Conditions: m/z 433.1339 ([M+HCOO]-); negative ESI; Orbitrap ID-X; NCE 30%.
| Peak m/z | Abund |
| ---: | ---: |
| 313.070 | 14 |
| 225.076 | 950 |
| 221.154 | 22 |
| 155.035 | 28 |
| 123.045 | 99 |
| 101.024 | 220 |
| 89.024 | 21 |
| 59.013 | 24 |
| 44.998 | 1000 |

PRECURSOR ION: C18H25O12-
FORMULA: C17H24O10
RDBE: 6
CLASS: Terpene glycosides
NP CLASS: Terpenoids; Monoterpenoids; Iridoids monoterpenoids
GROUPS: ester, ketone, alcohol, methoxy, glycoside
SMILES: COC(=O)C1=COC(OC2OC(CO)C(O)C(O)C2O)C2C(C)C(=O)CC12
NAME: 7-Ketologanin
